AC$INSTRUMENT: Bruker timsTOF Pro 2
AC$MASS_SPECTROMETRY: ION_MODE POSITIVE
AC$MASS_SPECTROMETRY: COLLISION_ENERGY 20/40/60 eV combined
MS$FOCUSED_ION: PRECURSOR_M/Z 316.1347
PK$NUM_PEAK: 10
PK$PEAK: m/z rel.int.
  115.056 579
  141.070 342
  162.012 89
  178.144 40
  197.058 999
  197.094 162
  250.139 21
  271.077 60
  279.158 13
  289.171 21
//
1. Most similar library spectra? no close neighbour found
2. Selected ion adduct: [M+H]+
3. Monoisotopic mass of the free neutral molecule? 315.1271
4. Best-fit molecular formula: C18H18FNO3
5. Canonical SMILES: O=C(c1ccc(Oc2ccccc2)cc1)N1CC(F)CC1CO
